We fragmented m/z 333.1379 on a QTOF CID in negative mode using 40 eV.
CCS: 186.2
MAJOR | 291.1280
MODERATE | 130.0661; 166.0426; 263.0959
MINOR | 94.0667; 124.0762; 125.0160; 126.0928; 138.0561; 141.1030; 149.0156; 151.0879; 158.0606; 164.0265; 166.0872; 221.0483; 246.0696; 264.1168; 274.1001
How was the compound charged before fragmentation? [M-H]-
Molecular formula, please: C18H23ClN2O2
Report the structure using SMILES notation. CC(=O)NC(CC1CCC1)C(=O)NC1CC1c1cccc(Cl)c1
Which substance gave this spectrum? (2R)-N-[(1R,2S)-2-(3-chlorophenyl)cyclopropyl]-3-cyclobutyl-2-acetamidopropanamide
